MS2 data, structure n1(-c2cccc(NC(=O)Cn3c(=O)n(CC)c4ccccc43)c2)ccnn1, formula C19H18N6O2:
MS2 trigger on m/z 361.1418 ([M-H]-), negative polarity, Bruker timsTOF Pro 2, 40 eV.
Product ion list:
M/Z: 117.0459 131.0618 132.0329 133.0408 157.0409 161.0721 173.0726
height: 17 21 6 48 44 100 5
Ion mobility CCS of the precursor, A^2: 191.8
